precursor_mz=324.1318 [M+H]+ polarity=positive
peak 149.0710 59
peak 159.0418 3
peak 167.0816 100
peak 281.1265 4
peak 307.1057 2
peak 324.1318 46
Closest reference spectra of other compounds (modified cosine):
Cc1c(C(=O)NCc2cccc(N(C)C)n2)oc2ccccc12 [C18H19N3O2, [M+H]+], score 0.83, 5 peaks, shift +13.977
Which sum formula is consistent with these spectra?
C16H16F3N3O
Elemental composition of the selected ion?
C16H17F3N3O+
Compound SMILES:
O=C(NCc1cccc(C(F)(F)F)c1)c1cc2n(n1)CCCC2
Proper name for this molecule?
N-{[3-(TRIFLUOROMETHYL)PHENYL]METHYL}-4H,5H,6H,7H-PYRAZOLO[1,5-A]PYRIDINE-2-CARBOXAMIDE
Instrument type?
Orbitrap ID-X
Which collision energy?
20% (normalized)
